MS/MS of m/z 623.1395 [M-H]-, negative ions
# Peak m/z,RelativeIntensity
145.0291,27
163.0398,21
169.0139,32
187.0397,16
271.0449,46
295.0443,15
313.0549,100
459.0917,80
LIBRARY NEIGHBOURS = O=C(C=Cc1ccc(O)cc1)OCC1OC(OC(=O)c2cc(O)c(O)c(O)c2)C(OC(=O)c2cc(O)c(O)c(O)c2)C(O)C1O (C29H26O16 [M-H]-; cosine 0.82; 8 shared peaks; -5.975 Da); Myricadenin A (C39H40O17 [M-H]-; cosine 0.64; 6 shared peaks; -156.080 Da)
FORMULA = C31H28O14
FRAGMENTS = 459.0917 C22H19O11-; 313.0549 C13H13O9-; 271.0449 C11H11O8-; 169.0139 C7H5O5-; 145.0291 C9H5O2-
CLASS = Tannins
SMILES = C(=O)(C=Cc1ccc(O)cc1)OC1C(OC(=O)c2cc(O)c(O)c(O)c2)OC(COC(=O)C=Cc2ccc(O)cc2)C(O)C1O
INSTRUMENT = Orbitrap ID-X
COLLISION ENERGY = NCE 30
